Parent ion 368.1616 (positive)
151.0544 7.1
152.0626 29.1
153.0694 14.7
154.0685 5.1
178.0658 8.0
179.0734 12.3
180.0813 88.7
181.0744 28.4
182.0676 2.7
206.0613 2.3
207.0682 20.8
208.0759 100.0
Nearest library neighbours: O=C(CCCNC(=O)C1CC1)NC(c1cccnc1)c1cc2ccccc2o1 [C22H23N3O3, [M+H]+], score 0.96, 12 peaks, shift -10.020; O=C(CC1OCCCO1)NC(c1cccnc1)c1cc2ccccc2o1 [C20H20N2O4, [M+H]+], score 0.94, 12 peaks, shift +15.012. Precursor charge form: [M+H]+. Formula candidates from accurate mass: C14H26ClF4NO3 (+1.6 ppm), C19H26ClNO4 (-1.9 ppm), C20H21N3O4 (+3.0 ppm), C20H22ClN5 (-5.6 ppm), C10H22ClF4N7O (+8.9 ppm); 74 CHNOPSFCl formulas within 10 ppm. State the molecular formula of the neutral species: C20H21N3O4. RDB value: 12. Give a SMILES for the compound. COCC(=O)N(C)CC(=O)NC(c1cccnc1)c1cc2ccccc2o1. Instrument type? Bruker timsTOF Pro 2. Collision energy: 60 eV. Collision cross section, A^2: 188.8.
